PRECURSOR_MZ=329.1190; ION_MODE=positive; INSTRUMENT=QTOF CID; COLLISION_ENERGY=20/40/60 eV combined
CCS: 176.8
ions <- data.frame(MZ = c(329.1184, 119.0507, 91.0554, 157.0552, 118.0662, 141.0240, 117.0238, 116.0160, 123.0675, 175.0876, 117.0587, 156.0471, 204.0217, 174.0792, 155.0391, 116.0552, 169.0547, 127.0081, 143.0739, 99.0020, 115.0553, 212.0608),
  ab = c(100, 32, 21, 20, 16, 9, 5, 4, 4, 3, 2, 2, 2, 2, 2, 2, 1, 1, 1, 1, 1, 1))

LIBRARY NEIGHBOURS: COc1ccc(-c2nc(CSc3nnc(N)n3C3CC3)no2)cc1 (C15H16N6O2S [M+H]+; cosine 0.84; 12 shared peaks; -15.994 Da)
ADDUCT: [M+H]+
CANDIDATE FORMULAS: C10H19F2N4O4P (+1.6 ppm), C15H16N6OS (+3.3 ppm), C9H16ClF3N8 (-6.5 ppm); 66 CHNOPSFCl formulas within 10 ppm
FORMULA: C15H16N6OS
FRAGMENTS: 157.0552 C5H9N4S+; 141.0240 C4H5N4S+; 123.0675 C5H7N4+; 117.0238 C2H5N4S+; 91.0554 C7H7+
SMILES: C=CCn1c(N)nnc1SCc1noc(-c2ccccc2C)n1
